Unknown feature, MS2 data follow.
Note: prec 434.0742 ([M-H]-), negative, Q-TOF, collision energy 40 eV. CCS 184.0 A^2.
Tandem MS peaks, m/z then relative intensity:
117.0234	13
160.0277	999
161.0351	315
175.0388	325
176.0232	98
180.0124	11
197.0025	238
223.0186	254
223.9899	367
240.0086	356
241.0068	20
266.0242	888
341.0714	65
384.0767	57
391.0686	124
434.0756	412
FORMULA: C18H15F2N5O4S
SMILES: CC(NS(=O)(=O)c1ccc2[nH]c(=O)[nH]c(=O)c2c1)c1nc2ccccc2n1C(F)F
